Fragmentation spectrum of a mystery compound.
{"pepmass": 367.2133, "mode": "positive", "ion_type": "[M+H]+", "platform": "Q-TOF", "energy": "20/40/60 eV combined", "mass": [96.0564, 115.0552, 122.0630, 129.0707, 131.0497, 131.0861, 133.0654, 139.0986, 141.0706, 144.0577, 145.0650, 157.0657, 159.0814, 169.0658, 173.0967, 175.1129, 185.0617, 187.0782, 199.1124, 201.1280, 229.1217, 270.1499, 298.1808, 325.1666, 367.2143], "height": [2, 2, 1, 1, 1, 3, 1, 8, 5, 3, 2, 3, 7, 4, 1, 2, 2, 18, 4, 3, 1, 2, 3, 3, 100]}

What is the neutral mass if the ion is [M+H]+? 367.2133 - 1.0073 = 366.2060 Da.
Taking C21H26N4O2 from the 42 candidates at 10 ppm (+1.2 ppm error, RDBE 11).
Annotated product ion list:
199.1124 C14H15O+, loss of C7H12N4O
187.0782 C12H11O2+, loss of C9H16N4
159.0814 C11H11O+, loss of C10H16N4O
141.0706 C11H9+, loss of C10H18N4O2
139.0986 C6H11N4+, loss of C15H16O2
Cleavage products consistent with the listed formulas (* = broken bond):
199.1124 *C1CC12CCOc1ccc(C(C)C)cc12
187.0782 *C(=O)C1CC12CCOc1ccc(*)cc12
159.0814 *c1ccc2c(c1)C1(CCO2)CC1*
139.0986 *N1CCn2cnnc2C1C
Formula C21H26N4O2 - structure CC(C)c1ccc2c(c1)C1(CCO2)CC1C(=O)N1CCn2cnnc2C1C.
